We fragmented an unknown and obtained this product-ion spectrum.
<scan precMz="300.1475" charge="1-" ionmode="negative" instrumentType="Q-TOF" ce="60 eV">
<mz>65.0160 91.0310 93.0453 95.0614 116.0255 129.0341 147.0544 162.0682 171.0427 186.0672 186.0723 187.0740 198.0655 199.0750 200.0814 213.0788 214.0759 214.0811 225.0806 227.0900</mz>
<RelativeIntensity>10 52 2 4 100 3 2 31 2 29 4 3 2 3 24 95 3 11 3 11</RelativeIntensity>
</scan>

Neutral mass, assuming [M-H]-: 300.1475 + 1.0073 = 301.1548 Da.
22 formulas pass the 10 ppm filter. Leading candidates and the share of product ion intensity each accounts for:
C12H20FN5O3 -0.8 ppm, 52%
C7H21ClFN9O +2.0 ppm, 58%
C15H19N5O2 +3.0 ppm, 94%
C10H20ClN9 +5.8 ppm, 60%
C10H17F2N9 -9.0 ppm, 61%
A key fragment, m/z 162.0682, matches C8H8N3O- derived from C15H19N5O2 and has no counterpart in C10H17F2N9.
Formula C15H19N5O2 matches the most product ion signal (+3.0 ppm, 9 rings plus double bonds).
Explaining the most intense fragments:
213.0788 C11H9N4O-, loss of C4H9NO
200.0814 C11H10N3O-, loss of C4H8N2O
186.0672 C10H8N3O-, loss of C5H10N2O
162.0682 C8H8N3O-, loss of C7H10N2O
91.0310 C5H3N2-, loss of C10H15N3O2
Annotated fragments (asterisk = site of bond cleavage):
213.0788 *Nc1ccc(-c2nc(C)c(C)c(=O)[nH]2)cn1
200.0814 *c1ccc(-c2nc(C)c(C)c(=O)[nH]2)cn1
162.0682 *CNC(=O)CNc1ccc(*)cn1
91.0310 *Nc1ccc(*)cn1
Confirmed: CCNC(=O)CNc1ccc(-c2nc(C)c(C)c(=O)[nH]2)cn1 (C15H19N5O2).
